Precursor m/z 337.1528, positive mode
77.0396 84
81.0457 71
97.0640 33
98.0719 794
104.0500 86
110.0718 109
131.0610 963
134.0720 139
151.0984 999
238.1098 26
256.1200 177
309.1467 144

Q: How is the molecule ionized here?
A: [M+H]+
Q: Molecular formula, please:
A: C16H16N8O
Q: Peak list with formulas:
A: 151.0984 C7H11N4+; 134.0720 C7H8N3+; 110.0718 C5H8N3+; 104.0500 C7H6N+; 98.0719 C4H8N3+; 81.0457 C4H5N2+; 77.0396 C6H5+
Q: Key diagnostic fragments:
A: 77.0396 = phenyl
Q: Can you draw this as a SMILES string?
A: Cc1cc(NC(=O)Cc2ccc(-n3cnnn3)cc2)n(CCC#N)n1
Q: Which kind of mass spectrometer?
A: Bruker timsTOF Pro 2
Q: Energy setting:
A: stepped 20/40/60 eV
Q: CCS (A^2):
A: 186.2
